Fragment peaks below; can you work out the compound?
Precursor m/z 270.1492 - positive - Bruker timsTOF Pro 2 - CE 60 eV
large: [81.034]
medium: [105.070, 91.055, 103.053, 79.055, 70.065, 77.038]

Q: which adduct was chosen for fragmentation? [M+H]+. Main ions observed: 105.070 C8H9+; 91.055 C7H7+; 81.034 C5H5O+. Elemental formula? C17H19NO2. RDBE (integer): 9. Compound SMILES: O=C(CCc1ccccc1)N(Cc1ccco1)C1CC1.
